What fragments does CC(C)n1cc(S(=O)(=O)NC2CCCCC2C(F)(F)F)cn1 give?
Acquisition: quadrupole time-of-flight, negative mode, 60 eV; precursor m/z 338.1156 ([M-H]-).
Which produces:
No.;mass/charge;I(rel);Ion
1;109.077;1000;C6H9N2-
2;173.039;194;C6H9N2O2S-
3;67.030;58;C3H3N2-
4;63.963;46;O2S-
Ion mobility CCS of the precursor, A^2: 173.2
